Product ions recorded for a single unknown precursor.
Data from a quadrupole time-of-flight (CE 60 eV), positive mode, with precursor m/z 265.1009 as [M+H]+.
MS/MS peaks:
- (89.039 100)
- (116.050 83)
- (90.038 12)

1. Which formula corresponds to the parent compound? C13H16N2O2S
2. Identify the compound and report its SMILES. N#Cc1ccc(CN2CCCS(=O)(=O)CC2)cc1
